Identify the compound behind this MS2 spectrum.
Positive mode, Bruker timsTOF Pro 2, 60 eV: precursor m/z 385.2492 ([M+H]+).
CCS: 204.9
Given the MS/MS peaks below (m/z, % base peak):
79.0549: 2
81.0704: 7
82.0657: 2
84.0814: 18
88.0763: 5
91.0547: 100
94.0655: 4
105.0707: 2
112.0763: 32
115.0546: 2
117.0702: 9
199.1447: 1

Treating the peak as [M+H]+ leaves a neutral of 385.2492 - 1.0073 = 384.2419 Da.
Mass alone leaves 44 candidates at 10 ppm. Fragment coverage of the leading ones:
C16H32N8OS -0.1 ppm, 100%
C23H32N2O3 +1.6 ppm, 100%
C17H33N6O2P +4.3 ppm, 100%
C16H29FN8O2 +5.7 ppm, 100%
C19H28N8O +8.6 ppm, 100%
NOTE: C23H32N2O3 and C19H28N8O tie on coverage -> reporting C23H32N2O3 (+1.6 ppm, RDBE 9)
Product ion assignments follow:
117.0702 C9H9+, loss of C14H24N2O3
112.0763 C6H10NO+, loss of C17H23NO2
94.0655 C6H8N+, loss of C17H25NO3
91.0547 C7H7+, loss of C16H26N2O3; benzyl/tropylium
88.0763 C4H10NO+, loss of C19H23NO2
84.0814 C5H10N+, loss of C18H23NO3; tetrahydropyridinium (piperidine type)
81.0704 C6H9+, loss of C17H24N2O3
Taken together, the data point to O=C(C1CCN(C(=O)C2CCC(c3ccccc3)CC2)CC1)N1CCOCC1 (C23H32N2O3).
